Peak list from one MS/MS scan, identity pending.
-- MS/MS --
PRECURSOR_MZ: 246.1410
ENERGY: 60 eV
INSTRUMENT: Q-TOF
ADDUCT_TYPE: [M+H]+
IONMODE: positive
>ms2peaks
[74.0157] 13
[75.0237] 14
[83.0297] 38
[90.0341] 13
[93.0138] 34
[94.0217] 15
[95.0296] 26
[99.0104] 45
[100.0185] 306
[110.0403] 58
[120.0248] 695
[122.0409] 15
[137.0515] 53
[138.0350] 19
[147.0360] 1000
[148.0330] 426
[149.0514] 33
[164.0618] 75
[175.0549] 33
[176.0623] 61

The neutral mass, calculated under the [M+H]+ assumption, is 246.1410 - 1.0073 = 245.1337 Da.
The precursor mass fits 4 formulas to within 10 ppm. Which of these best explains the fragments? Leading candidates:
C11H17F2N3O -1.0 ppm, 5%
C14H16FN3 +3.7 ppm, 80%
C13H21ClFN -3.8 ppm, 16%
C8H18F3N3O2 -5.7 ppm, 14%
Best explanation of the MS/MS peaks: C14H16FN3 (+3.7 ppm, RDBE 8).
Given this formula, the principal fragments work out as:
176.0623 C9H7FN3+, loss of C5H10
164.0618 C8H7FN3+, loss of C6H10
149.0514 C8H6FN2+, loss of C6H11N
147.0360 C8H4FN2+, loss of C6H13N
Cleavage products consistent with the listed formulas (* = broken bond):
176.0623 *C(*)Nc1ncnc2ccc(F)cc12
164.0618 *Nc1ncnc2ccc(F)cc12
149.0514 *c1ncnc2ccc(F)cc12
147.0360 *c1ncnc2ccc(F)cc12
Taken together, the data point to N-(1-cyclopropylpropyl)-6-fluoroquinazolin-4-amine (C14H16FN3; CCC(Nc1ncnc2ccc(F)cc12)C1CC1).
